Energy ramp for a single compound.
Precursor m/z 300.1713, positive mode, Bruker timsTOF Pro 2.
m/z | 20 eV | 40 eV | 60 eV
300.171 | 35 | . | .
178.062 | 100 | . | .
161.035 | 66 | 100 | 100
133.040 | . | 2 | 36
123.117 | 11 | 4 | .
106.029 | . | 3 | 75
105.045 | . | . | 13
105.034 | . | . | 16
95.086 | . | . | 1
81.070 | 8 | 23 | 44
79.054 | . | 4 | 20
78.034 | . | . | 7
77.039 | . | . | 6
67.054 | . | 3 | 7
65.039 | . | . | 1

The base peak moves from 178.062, C8H8N3O2+, at the lowest energy to 161.035, C8H5N2O2+, at the highest.
ADDUCT	[M+H]+
FORMULA	C17H21N3O2
SMILES	O=C(NC1C2CCCC1CCC2)c1n[nH]c2ccc(O)cc12
